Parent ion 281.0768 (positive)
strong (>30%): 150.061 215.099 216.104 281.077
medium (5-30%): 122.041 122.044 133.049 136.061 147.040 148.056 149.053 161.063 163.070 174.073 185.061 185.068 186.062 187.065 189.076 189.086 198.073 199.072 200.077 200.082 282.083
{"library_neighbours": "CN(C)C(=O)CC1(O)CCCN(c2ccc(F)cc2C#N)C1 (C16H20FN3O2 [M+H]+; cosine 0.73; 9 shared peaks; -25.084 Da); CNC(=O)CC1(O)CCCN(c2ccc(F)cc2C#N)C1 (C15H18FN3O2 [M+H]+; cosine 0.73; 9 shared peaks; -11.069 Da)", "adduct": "[M+H-H2O]+", "neutral_mass": "298.0787", "formula": "C13H15FN2O3S", "precursor_ion": "C13H14FN2O2S+", "rdbe": "7", "smiles": "N#Cc1c(F)cccc1NCC1(O)CCS(=O)(=O)CC1", "instrument": "Bruker timsTOF Pro 2", "collision_energy": "stepped 20/40/60 eV", "ccs": "158.6"}
